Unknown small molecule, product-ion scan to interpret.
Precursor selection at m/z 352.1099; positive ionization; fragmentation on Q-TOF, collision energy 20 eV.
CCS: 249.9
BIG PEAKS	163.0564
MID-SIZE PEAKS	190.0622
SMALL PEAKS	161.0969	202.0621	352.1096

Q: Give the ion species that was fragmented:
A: [M+H]+
Q: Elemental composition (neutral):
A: C19H14FN3O3
Q: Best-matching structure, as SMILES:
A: Cc1c(CNC(=O)c2nc3ccccc3c(=O)[nH]2)oc2ccc(F)cc12
